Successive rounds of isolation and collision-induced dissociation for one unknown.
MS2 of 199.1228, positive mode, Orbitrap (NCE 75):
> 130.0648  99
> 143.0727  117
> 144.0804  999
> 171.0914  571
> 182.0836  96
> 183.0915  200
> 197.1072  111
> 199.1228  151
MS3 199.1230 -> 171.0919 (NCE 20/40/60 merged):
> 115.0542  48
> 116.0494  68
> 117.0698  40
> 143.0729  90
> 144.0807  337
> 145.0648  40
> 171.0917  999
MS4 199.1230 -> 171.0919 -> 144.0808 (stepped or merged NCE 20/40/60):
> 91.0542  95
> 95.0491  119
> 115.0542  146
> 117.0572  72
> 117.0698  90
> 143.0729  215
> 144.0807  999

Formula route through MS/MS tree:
C13H15N2+ -(C2H4)-> C11H11N2+ -(CHN)-> C10H10N+
1. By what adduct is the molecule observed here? [M+H]+
2. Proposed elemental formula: C13H14N2
3. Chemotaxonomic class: Benzoquinolines
4. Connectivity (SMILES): Nc1c2c(nc3ccccc13)CCCC2
5. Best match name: Tacrine
